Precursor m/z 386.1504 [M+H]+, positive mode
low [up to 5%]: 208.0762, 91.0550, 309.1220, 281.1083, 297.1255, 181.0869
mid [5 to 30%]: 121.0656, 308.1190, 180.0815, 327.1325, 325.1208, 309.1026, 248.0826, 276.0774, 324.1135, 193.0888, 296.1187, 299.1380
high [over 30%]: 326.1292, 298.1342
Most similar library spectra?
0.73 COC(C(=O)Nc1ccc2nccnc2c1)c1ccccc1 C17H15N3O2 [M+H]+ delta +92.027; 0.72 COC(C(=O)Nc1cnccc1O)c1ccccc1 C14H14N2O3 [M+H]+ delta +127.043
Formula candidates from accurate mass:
C23H19N3O3 (+1.3 ppm), C12H21F2N5O7 (+5.8 ppm), C10H21F2N9O3S (-6.5 ppm), C12H19N9O6 (-7.0 ppm); 108 CHNOPSFCl formulas within 10 ppm
What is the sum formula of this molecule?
C23H19N3O3
Fragmentation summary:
326.1292 C21H16N3O+; 308.1190 C21H14N3+; 121.0656 C8H9O+
Substructures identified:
amide; methoxy; benzene ring
Canonical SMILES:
COC(C(=O)Nc1ccccc1-c1nc2ccccc2[nH]c1=O)c1ccccc1
Instrument:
Bruker timsTOF Pro 2
Which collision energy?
40 eV
CCS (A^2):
182.7
